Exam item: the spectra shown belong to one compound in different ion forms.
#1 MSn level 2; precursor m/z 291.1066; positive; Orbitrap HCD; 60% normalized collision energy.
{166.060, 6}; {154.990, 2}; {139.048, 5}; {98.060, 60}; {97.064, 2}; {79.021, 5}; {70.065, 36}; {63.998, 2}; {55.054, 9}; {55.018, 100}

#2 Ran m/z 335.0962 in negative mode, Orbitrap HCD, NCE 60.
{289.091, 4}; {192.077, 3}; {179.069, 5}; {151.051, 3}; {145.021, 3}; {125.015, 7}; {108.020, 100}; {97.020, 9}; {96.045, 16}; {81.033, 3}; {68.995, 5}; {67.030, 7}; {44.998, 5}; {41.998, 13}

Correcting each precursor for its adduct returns 290.0993 from 291.1066 as [M+H]+; 290.0980 from 335.0962 as [M+HCOO]-.
{"formula": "C11H13F3N4O2", "fragments": "from the [M+H]+ precursor, 98.060 C5H8NO+, 70.065 C4H8N+, 55.054 C4H7+, 55.018 C3H3O+", "smiles": "O=C1CCCC(C(=O)Nc2cnn(CC(F)(F)F)c2)N1"}
